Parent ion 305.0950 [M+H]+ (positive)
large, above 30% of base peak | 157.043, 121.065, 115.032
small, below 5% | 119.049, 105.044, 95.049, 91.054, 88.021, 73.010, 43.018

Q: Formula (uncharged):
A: C15H16N2O3S
Q: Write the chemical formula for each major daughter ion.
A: 157.043 C6H9N2OS+, 121.065 C8H9O+, 115.032 C4H7N2S+
Q: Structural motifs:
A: amide, ketone, methoxy, benzene ring, thiazole
Q: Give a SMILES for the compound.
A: O(C)c1ccc(CC(=O)Nc2nc(C)c(C(C)=O)s2)cc1
Q: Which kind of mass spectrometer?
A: Orbitrap ID-X
Q: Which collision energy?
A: NCE 60%
